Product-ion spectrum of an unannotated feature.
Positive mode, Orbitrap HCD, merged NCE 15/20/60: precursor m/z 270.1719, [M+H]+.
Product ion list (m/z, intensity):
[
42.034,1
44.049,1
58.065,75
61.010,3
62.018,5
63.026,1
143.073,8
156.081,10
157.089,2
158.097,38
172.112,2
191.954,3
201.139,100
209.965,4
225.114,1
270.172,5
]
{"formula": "C15H19N5", "class": "Indoles and derivatives / Tryptamines and derivatives", "smiles": "CN(C)CCc1c[nH]c2ccc(Cn3cncn3)cc12", "name": "rizatriptan"}
